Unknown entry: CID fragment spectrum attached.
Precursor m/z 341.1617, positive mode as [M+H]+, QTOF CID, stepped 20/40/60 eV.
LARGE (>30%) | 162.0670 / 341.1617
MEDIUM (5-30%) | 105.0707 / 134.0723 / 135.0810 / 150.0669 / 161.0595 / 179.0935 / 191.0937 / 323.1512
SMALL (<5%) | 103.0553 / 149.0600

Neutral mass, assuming [M+H]+: 341.1617 - 1.0073 = 340.1544 Da.
The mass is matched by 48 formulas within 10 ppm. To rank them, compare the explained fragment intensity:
C11H20N10OS +0.6 ppm, 100%
C15H21FN4O4 -0.8 ppm, 100%
C18H20N4O3 +2.6 ppm, 100%
Tie-break: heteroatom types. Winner C18H20N4O3 (+2.6 ppm, RDBE 11); runner-up C11H20N10OS needs more element kinds.
Observed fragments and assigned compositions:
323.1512 C18H19N4O2+, loss of water (H2O)
191.0937 C9H11N4O+, loss of C9H10O2
162.0670 C8H8N3O+, loss of C10H13NO2
161.0595 C10H9O2+, loss of C8H12N4O
135.0810 C9H11O+, loss of C9H10N4O2
134.0723 C7H8N3+, loss of C11H13NO3
105.0707 C8H9+, loss of C10H12N4O3
Pretty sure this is 2-(2-ethylphenoxy)-N-{2-[5-(furan-2-yl)-4H-1,2,4-triazol-3-yl]ethyl}acetamide, C18H20N4O3, SMILES CCc1ccccc1OCC(=O)NCCc1nnc(-c2ccco2)[nH]1.
